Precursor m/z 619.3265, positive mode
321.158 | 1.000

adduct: [2M+Na]+
formula: C18H22N2O2
fragments: 321.158 C18H22N2NaO2+
instrument: Bruker timsTOF Pro 2
collision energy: 20/40/60 eV combined
ccs: 246.1
